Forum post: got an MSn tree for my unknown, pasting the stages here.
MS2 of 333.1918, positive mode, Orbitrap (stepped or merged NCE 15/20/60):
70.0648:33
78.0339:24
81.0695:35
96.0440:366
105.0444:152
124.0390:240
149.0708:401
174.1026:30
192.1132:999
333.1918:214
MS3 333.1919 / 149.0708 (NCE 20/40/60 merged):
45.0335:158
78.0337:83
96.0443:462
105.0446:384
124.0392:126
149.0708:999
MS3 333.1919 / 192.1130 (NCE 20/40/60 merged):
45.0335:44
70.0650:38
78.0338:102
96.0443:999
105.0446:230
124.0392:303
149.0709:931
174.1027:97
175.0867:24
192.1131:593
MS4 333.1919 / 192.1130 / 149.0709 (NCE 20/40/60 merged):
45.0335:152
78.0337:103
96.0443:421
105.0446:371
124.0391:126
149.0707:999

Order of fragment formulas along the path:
C17H25N4O3+, minus C9H16N2O2 gives C8H9N2O+
C17H25N4O3+, minus C7H11NO2 gives C10H14N3O+, minus C2H5N gives C8H9N2O+
- Adduct: [M+H]+
- State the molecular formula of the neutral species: C17H24N4O3
- Inferred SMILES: C1(NC(=O)N2CCN(C(=O)c3ccccn3)CC2)CCC(O)CC1
